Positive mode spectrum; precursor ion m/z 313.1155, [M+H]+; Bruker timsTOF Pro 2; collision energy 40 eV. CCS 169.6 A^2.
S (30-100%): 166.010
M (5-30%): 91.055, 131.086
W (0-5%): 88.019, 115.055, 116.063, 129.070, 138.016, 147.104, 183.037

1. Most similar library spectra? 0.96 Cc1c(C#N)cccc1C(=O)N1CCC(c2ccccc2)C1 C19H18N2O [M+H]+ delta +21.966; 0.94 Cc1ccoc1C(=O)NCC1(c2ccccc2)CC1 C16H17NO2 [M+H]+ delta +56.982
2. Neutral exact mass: 312.1074
3. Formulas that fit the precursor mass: C18H14F2N2O (+2.6 ppm), C9H20N4O6S (-6.8 ppm), C15H18F2N2OS (-8.2 ppm), C9H17F5N2O4 (-8.4 ppm); 52 CHNOPSFCl formulas within 10 ppm
4. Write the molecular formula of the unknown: C18H14F2N2O
5. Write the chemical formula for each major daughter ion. 166.010 C8H2F2NO+; 138.016 C7H2F2N+; 129.070 C10H9+; 116.063 C9H8+
6. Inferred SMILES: N#Cc1cc(F)c(C(=O)NC2(Cc3ccccc3)CC2)c(F)c1
